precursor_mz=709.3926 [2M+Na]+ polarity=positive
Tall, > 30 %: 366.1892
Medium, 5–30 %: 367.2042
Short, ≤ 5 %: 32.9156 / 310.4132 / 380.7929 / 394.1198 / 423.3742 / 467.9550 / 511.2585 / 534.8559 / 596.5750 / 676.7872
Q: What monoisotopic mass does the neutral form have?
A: 343.2008
Q: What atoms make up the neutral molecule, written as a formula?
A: C18H25N5O2
Q: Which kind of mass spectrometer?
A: Bruker timsTOF Pro 2
Q: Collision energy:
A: 20 eV
Q: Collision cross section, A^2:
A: 269.2
